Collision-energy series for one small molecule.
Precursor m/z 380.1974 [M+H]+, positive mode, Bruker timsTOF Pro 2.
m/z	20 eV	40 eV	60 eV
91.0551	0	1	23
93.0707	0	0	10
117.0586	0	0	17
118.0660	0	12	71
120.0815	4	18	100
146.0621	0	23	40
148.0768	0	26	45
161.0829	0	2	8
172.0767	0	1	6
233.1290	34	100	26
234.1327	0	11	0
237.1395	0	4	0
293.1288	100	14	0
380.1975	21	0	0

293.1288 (C18H17N2O2+) dominates at low energy and 120.0815 (C8H10N+) at high energy.
{"fragments": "293.1288 C18H17N2O2+, 233.1290 C13H17N2O2+, 148.0768 C9H10NO+, 146.0621 C9H8NO+, 120.0815 C8H10N+, 118.0660 C8H8N+, 117.0586 C8H7N+, 93.0707 C7H9+", "formula": "C22H25N3O3", "smiles": "c12ccccc1CCN2C(=O)CNc1cc(C(=O)N2CCOCC2)ccc1C"}
